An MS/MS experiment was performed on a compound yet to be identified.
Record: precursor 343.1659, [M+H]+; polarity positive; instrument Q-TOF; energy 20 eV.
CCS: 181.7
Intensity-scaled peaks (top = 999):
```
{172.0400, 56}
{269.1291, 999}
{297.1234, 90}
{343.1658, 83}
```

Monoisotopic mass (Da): 342.1580
Give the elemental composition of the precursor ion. C19H23N2O4+
Product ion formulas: 297.1234 C17H17N2O3+, 269.1291 C16H17N2O2+, 172.0400 C10H6NO2+
Give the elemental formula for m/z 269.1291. C16H17N2O2+
Which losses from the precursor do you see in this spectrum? C2H6O (ethanol) to 297.1234
Formula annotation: C19H22N2O4
double_bond_equivalents: 10
What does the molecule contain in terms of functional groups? ester; amide; benzene ring; pyridine
SMILES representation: C(C)OC(=O)C1(NC(=O)c2cc3ccccc3c(=O)[nH]2)CCCCC1
